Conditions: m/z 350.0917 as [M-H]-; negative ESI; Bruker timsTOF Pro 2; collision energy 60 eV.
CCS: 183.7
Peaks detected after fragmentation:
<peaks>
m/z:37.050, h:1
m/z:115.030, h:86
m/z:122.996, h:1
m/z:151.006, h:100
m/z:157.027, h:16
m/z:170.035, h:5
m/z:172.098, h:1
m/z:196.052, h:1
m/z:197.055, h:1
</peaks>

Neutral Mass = 351.0986
Precursor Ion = C16H17ClN3O4-
Fragments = 151.006 C7H4ClN2-; 115.030 C7H3N2-
Formula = C16H18ClN3O4
Rdbe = 9
Groups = carboxylic acid, amide, pyridine, pyrazole, aryl chloride
Smiles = O=C(O)CCN(CC1CCCO1)C(=O)c1cnn2cccc(Cl)c12
Name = 3-(1-{4-chloropyrazolo[1,5-a]pyridin-3-yl}-N-[(oxolan-2-yl)methyl]formamido)propanoic acid
